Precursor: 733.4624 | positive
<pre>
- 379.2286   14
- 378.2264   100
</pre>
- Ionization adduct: [2M+Na]+
- Anyone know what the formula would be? C19H33NO5
- MS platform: Bruker timsTOF Pro 2
- Collision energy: 60 eV
- Collision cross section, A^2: 272.8
